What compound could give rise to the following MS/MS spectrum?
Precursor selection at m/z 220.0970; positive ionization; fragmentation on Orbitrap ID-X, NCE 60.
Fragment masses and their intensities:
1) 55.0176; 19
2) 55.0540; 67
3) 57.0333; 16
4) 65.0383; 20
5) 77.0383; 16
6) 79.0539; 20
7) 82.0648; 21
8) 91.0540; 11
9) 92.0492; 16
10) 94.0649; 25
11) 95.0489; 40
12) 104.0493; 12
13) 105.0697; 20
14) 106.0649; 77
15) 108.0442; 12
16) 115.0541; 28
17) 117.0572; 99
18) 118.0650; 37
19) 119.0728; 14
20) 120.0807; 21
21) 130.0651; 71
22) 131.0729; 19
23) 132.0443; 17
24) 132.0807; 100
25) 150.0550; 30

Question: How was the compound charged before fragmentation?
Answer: [M+H]+
Question: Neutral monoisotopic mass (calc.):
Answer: 219.0895
Question: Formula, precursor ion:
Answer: C12H14NO3+
Question: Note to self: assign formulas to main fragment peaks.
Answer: 132.0807 C9H10N+, 130.0651 C9H8N+, 117.0572 C8H7N+, 106.0649 C7H8N+, 55.0540 C4H7+
Question: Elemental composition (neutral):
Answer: C12H13NO3
Question: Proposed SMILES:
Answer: O=C(O)c1ccc(N2CCCCC2=O)cc1
